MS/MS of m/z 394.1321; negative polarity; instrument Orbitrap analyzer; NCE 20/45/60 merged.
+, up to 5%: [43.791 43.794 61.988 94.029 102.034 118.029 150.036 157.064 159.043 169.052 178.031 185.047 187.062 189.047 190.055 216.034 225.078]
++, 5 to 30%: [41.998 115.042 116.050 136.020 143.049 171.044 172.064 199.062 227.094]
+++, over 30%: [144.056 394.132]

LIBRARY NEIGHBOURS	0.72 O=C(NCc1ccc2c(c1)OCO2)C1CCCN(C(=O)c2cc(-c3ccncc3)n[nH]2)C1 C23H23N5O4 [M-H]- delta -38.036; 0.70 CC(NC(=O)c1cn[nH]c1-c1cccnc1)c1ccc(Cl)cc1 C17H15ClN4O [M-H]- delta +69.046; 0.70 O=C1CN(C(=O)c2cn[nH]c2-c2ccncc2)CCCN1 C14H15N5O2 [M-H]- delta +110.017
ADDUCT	[M-H]-
NEUTRAL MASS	395.1394
CANDIDATE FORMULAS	C20H18FN5O3 (0.0 ppm), C14H26ClN5O4S (-0.1 ppm), C9H27Cl2N9O2S (+2.1 ppm), C13H24F3NO9 (-2.4 ppm); 61 CHNOPSFCl formulas within 5 ppm
FORMULA	C20H18FN5O3
FRAGMENTS	199.062 C10H7N4O-, 171.044 C9H5N3O-, 144.056 C8H6N3-
SMILES	COc1ccc(C2=NOC(CNC(=O)c3cn[nH]c3-c3ccncc3)C2)cc1F
